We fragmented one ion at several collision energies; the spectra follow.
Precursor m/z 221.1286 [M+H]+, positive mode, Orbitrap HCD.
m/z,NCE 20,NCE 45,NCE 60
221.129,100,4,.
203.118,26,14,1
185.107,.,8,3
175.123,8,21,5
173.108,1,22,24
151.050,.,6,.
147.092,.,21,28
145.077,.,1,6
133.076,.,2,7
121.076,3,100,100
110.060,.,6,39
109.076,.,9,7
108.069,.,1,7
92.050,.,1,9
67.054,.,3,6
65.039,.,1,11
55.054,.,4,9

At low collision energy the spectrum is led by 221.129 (C12H17N2O2+); at high energy, 121.076 (C7H9N2+) takes over.
Fragments: 203.118 C12H15N2O+; 175.123 C11H15N2+; 173.108 C11H13N2+; 147.092 C9H11N2+; 121.076 C7H9N2+; 110.060 C6H8NO+; 65.039 C5H5+
Formula: C12H16N2O2
Smiles: C1(C(=O)O)CCN(c2ccc(C)cn2)CC1
